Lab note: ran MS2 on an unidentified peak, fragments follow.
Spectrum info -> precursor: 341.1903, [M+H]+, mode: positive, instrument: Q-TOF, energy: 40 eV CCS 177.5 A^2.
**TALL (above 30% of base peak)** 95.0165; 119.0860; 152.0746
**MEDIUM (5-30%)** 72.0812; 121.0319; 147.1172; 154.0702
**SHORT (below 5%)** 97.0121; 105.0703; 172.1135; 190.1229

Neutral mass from [M+H]+: 341.1903 - 1.0073 = 340.1830 Da.
formula_candidates=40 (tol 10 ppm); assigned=C17H28N2O3S; error=+2.8 ppm; rdbe=5
Going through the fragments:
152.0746 C5H14NO2S+, loss of C12H15NO
147.1172 C11H15+, loss of C6H14N2O3S
121.0319 C4H9O2S+, loss of C13H20N2O
119.0860 C9H11+, loss of C8H18N2O3S
95.0165 C2H7O2S+, loss of C15H22N2O
72.0812 C4H10N+, loss of C13H19NO3S
These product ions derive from C(C)(Cc1cc(C)cc(C)c1)NC(=O)N(C)C(C)CS(C)(=O)=O, molecular formula C17H28N2O3S.
